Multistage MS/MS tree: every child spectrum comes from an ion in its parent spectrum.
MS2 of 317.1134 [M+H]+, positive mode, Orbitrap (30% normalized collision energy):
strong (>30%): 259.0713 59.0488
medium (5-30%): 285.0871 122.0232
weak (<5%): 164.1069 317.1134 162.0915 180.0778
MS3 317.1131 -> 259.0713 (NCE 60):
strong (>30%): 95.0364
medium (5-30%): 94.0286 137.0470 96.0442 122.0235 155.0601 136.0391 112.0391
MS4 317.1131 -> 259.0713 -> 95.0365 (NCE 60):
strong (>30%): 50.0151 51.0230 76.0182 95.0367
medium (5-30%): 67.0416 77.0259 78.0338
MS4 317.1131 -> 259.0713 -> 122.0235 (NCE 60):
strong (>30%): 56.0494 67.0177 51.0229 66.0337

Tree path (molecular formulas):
C16H17N2O5+ -(C3H6O)-> C13H11N2O4+ -(C8H6NO3)-> C5H5NO+
C16H17N2O5+ -(C3H6O)-> C13H11N2O4+ -(C7H7NO2)-> C6H4NO2+
FORMULA: C16H16N2O5
SMILES: c1cnc(OCCOC)cc1C(=O)Nc1ccc2c(c1)OCO2
